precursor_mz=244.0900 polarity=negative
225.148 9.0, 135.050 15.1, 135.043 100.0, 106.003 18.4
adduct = [M-H]-
formula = C13H12FN3O
precursor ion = C13H11FN3O-
groups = nitrile, benzene ring, aryl fluoride
smiles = CCc1nc(C#N)c(NCc2ccc(F)cc2)o1
instrument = Bruker timsTOF Pro 2
collision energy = 20 eV
ccs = 158.0
